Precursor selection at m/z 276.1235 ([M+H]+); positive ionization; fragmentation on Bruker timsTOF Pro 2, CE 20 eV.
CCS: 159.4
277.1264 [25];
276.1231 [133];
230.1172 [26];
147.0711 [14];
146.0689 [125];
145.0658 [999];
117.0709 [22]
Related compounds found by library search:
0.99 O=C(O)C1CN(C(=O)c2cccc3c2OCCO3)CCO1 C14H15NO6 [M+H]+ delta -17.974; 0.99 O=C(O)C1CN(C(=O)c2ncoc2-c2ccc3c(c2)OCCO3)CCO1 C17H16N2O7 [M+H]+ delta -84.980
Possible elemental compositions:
C15H17NO4 (+1.7 ppm), C9H18N5O3P (+5.4 ppm), C6H16F3N7S (+8.1 ppm); 18 CHNOPSFCl formulas within 10 ppm
Formula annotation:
C15H17NO4
Output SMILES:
O=C(O)C1CN(C(=O)c2cccc3c2CCC3)CCO1
Title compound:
4-(2,3-dihydro-1H-indene-4-carbonyl)morpholine-2-carboxylic acid
